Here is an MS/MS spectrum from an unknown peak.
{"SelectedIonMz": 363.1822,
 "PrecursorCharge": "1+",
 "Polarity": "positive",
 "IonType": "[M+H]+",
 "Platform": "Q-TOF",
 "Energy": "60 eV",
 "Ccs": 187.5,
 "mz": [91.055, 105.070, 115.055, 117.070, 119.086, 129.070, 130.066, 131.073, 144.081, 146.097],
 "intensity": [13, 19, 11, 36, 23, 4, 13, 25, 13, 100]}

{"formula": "C21H22N4O2", "groups": "amide; tertiary amine; benzene ring", "smiles": "O=C(Cc1noc(CN2CCc3ccccc3C2)n1)NCc1ccccc1"}
